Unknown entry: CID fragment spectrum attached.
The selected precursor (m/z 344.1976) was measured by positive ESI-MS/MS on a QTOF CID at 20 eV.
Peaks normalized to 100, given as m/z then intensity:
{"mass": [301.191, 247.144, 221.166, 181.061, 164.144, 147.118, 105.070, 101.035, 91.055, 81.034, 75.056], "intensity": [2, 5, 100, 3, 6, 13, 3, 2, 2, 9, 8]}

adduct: [M+H]+
neutral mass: 343.1896
precursor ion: C19H26N3O3+
fragments: 221.166 C13H21N2O+; 164.144 C11H18N+; 147.118 C11H15+; 81.034 C5H5O+; 75.056 C2H7N2O+
formula: C19H25N3O3
rdbe: 9
groups: amide; urea; benzene ring; furan
smiles: CC(NC(=O)CNC(=O)NCc1ccco1)C(C)(C)c1ccccc1
